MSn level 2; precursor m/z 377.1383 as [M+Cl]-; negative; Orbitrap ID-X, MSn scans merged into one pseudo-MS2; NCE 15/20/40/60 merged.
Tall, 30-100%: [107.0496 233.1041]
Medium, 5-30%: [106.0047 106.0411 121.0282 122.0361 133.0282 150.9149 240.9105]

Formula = C18H22N4O3
Groups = tertiary amine, nitrile, benzene ring, morpholine
Smiles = Cc1ccccc1OCc1nc(C#N)c(NCCN2CCOCC2)o1
Name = 5-(2-Morpholin-4-yl-ethylamino)-2-o-tolyloxymethyl-oxazole-4-carbonitrile
